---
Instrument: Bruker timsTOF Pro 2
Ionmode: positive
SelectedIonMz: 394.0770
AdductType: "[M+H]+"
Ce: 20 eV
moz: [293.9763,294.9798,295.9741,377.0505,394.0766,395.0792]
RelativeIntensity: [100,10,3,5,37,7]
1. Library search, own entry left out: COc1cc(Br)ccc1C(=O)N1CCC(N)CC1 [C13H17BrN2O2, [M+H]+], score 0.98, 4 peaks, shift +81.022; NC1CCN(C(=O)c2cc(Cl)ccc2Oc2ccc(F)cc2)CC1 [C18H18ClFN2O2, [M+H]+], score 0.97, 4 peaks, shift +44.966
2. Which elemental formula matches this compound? C17H20BrN3O3
3. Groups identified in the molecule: amide, primary amine, benzene ring, piperidine, aryl bromide
4. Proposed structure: Cc1cc(COc2ccc(C(=O)N3CCC(N)CC3)cc2Br)no1
5. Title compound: 1-{3-bromo-4-[(5-methyl-1,2-oxazol-3-yl)methoxy]benzoyl}piperidin-4-amine
